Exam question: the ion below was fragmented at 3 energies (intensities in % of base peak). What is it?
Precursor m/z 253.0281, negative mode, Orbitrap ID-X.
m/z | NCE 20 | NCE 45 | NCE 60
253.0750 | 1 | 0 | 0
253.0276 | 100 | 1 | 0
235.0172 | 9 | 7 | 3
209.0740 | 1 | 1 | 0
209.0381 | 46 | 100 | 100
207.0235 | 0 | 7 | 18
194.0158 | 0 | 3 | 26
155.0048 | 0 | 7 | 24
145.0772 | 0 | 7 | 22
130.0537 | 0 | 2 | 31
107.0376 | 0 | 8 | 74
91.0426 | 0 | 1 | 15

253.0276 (C10H9N2O4S-) rules the low-energy spectrum, and 209.0381 (C9H9N2O2S-) rules the high-energy one.
1. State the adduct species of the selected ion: [M-H]-
2. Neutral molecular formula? C10H10N2O4S
3. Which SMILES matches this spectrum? N1C(CCC(=O)O)=NS(=O)(=O)c2ccccc21
